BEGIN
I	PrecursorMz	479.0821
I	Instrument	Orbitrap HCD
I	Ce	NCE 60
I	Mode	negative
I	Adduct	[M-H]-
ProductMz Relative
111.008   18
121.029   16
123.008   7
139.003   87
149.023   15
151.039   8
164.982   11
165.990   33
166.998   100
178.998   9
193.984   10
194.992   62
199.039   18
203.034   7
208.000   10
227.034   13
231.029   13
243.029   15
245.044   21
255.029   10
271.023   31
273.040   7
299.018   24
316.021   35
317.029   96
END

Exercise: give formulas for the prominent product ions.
317.029 C15H9O8-, 316.021 C15H8O8-, 299.018 C15H7O7-, 271.023 C14H7O6-, 255.029 C14H7O5-, 208.000 C9H4O6-, 149.023 C8H5O3-, 111.008 C5H3O3-
Assign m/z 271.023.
C14H7O6-
Which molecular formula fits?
C21H20O13
Note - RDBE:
12
Name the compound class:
Flavonoids
Which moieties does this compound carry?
phenol, alcohol, glycoside, benzene ring
Connectivity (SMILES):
O=c1c(O)c(-c2ccc(O)c(O)c2)oc2c(OC3OC(CO)C(O)C(O)C3O)c(O)cc(O)c12
Putative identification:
Gossypin
